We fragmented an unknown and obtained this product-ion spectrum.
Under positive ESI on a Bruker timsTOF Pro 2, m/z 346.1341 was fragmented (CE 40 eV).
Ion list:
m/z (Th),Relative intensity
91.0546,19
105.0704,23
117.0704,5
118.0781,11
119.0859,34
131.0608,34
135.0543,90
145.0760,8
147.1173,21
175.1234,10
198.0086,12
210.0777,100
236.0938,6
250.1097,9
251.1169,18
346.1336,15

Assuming [M+H]+, what neutral mass results? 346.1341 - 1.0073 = 345.1268 Da.
Candidates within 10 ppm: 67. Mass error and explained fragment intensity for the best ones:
C16H16F5N3 +1.1 ppm, 77%
C14H13F2N9 +1.8 ppm, 97%
C16H19N5O2S +2.5 ppm, 100%
C8H15F4N9O2 -4.8 ppm, 88%
With C16H19N5O2S, the peak at m/z 198.0086 becomes C5H4N5O2S+; with C14H13F2N9 it stays unassigned.
C16H19N5O2S is favoured by the fragmentation data (+2.5 ppm; RDBE 10).
My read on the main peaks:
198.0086 C5H4N5O2S+, loss of C11H16
147.1173 C11H15+, loss of C5H5N5O2S
119.0859 C9H11+, loss of C7H9N5O2S
118.0781 C9H10+, loss of C7H10N5O2S
117.0704 C9H9+, loss of C7H11N5O2S
Suggested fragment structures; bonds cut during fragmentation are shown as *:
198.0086 *S(=O)(=O)Nc1nc2cnccn2n1
147.1173 *c1ccc(C(C)(C)CC)cc1
119.0859 *c1ccc(C(*)(C)C)cc1
118.0781 *c1ccc(C(*)(C)C)cc1
Verdict: CCC(C)(C)c1ccc(S(=O)(=O)Nc2nc3cnccn3n2)cc1 (formula C16H19N5O2S).
